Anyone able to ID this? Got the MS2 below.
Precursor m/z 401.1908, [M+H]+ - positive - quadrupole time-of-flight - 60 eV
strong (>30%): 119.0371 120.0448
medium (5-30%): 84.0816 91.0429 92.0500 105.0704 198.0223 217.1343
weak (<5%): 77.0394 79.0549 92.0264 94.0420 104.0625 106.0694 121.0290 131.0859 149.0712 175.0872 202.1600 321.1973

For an [M+H]+ ion, the uncharged species has mass 401.1908 - 1.0073 = 400.1835 Da.
The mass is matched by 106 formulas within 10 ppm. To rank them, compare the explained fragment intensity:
C19H29FN2O4S +0.8 ppm, 100%
C20H25FN6S -2.6 ppm, 100%
C22H28N2O3S +3.6 ppm, 100%
C17H23F3N6O2 +0.2 ppm, 99%
C18H28N2O8 -2.6 ppm, 99%
NOTE: C22H28N2O3S and C20H25FN6S tie on coverage -> reporting C22H28N2O3S (+3.6 ppm, RDBE 10)
Working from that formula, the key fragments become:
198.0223 C8H8NO3S+, loss of C14H21N
120.0448 C7H6NO+, loss of C15H23NO2S
119.0371 C7H5NO+, loss of C15H24NO2S
105.0704 C8H9+, loss of C14H20N2O3S
91.0429 C6H5N+, loss of C16H24NO3S
Substructure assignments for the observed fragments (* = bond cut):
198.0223 *C(=O)c1ccc(NS(C)(=O)=O)cc1
120.0448 *Nc1ccc(C(*)=O)cc1
119.0371 *Nc1ccc(C(*)=O)cc1
105.0704 *Cc1ccc(C)cc1
Spectrum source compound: Cc1ccc(CCC2CCN(C(=O)c3ccc(NS(C)(=O)=O)cc3)CC2)cc1, C22H28N2O3S.
Closely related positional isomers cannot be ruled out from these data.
